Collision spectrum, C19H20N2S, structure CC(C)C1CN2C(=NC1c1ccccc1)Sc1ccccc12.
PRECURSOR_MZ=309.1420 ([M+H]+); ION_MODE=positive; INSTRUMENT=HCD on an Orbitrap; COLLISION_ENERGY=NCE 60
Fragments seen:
91.054: 6 <C7H7+>
109.011: 5 <C6H5S+>
115.054: 8 <C9H7+>
117.070: 54 <C9H9+>
131.086: 3 <C10H11+>
136.022: 59 <C7H6NS+>
161.017: 2 <C8H5N2S+>
163.033: 100 <C8H7N2S+>
212.053: 13 <C13H10NS+>
239.064: 28 <C14H11N2S+>
